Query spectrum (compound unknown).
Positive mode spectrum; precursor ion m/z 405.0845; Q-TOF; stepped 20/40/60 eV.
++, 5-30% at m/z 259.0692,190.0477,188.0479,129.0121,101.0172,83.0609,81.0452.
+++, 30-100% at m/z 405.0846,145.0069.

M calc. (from [M+H]+): 405.0845 - 1.0073 = 404.0772 Da
Formula: C15H15F3N4O4S, +1.5 ppm, RDBE 9 (one of 236 candidates at 10 ppm).
Top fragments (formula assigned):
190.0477 C8H7F3NO+, loss of C7H9N3O3S
145.0069 C4H5N2O2S+, loss of C11H11F3N2O2
129.0121 C4H5N2OS+, loss of C11H11F3N2O3
101.0172 C3H5N2S+, loss of C12H11F3N2O4
83.0609 C4H7N2+, loss of C11H9F3N2O4S
Give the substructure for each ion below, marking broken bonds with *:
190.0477 *CN(*)c1cccc(OC(F)(F)F)c1
145.0069 *S(=O)(=O)c1cn(C)cn1
83.0609 *c1cn(C)cn1
The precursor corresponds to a C15H15F3N4O4S species with structure C1(=O)C(NS(=O)(=O)c2cn(C)cn2)CCN1c1cccc(OC(F)(F)F)c1.
